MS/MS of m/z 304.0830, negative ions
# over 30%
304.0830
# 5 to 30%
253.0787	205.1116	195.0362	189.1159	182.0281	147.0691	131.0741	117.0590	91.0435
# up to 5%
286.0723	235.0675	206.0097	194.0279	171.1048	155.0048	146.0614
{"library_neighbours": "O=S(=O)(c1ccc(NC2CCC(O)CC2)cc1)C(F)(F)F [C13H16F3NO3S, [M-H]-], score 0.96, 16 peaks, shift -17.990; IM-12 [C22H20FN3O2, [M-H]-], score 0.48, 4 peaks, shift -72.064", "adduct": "[M-H]-", "candidate_formulas": "C13H17F2NO3S (+1.8 ppm), C9H16N5O5P (+4.5 ppm), C10H16ClF4N3O (-5.0 ppm), C10H19Cl2F2N3O (+9.7 ppm), C11H16F5NOS (+9.8 ppm); 47 CHNOPSFCl formulas within 10 ppm", "formula": "C13H17F2NO3S", "fragments": "253.0787 C12H15NO3S-; 195.0362 C9H9NO2S-; 189.1159 C12H15NO-; 182.0281 C8H8NO2S-; 131.0741 C9H9N-", "smiles": "O=S(=O)(c1ccc(NC2CCC(O)CC2)cc1)C(F)F", "instrument": "Bruker timsTOF Pro 2", "collision_energy": "stepped 20/40/60 eV", "ccs": "168.6"}
